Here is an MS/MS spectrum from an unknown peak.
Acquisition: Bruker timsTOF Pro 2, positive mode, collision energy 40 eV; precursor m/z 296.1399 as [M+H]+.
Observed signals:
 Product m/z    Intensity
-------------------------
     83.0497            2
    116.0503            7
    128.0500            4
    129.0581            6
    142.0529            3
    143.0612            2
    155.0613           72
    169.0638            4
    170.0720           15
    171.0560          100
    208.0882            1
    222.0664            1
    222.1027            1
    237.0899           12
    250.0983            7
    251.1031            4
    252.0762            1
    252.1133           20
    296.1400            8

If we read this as [M+H]+, the neutral should be 296.1399 - 1.0073 = 295.1326 Da.
Filtering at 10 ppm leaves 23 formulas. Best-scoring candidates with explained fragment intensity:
C10H17N9S -0.5 ppm, 81%
C8H19FN7O2P +1.5 ppm, 89%
C17H17N3O2 +1.9 ppm, 98%
C9H21N5O4S +4.1 ppm, 91%
C10H14FN9O +7.1 ppm, 98%
Fragment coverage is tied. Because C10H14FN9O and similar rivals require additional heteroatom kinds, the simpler C17H17N3O2 is chosen (+1.9 ppm; RDBE 11).
Explained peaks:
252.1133 C15H14N3O+, loss of C2H4O
250.0983 C15H12N3O+, loss of ethanol (C2H6O)
170.0720 C10H8N3+, loss of C7H10O2
129.0581 C9H7N+, loss of C8H11N2O2
128.0500 C9H6N+, loss of C8H12N2O2
Fragment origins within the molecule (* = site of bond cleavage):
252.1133 *CC1(c2nc(-c3cccc4ncccc34)no2)CC1
250.0983 *CC1(c2nc(-c3cccc4ncccc34)no2)CC1
129.0581 *c1cccc2ncccc12
128.0500 *c1cccc2ncccc12
Formula C17H17N3O2 - structure CCOCC1(c2nc(-c3cccc4ncccc34)no2)CC1.
